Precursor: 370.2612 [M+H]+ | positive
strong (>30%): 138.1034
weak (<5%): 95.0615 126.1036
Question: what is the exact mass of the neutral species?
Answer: 369.2529
Question: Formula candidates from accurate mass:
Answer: C21H31N5O (+2.9 ppm), C17H36FNO6 (+3.4 ppm), C16H37FN3O3P (-4.7 ppm), C17H37ClFN3O2 (-5.2 ppm); 18 CHNOPSFCl formulas within 10 ppm
Question: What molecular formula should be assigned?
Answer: C21H31N5O
Question: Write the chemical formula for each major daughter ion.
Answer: 138.1034 C7H12N3+
Question: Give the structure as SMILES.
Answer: CN(C)c1ncc(CNC2CCN(C(=O)CCc3ccccc3)CC2)n1C
Question: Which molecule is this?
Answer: 1-[4-({[2-(dimethylamino)-1-methyl-1H-imidazol-5-yl]methyl}amino)piperidin-1-yl]-3-phenylpropan-1-one
Question: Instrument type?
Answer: Bruker timsTOF Pro 2
Question: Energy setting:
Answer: 40 eV
Question: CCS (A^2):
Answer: 181.5
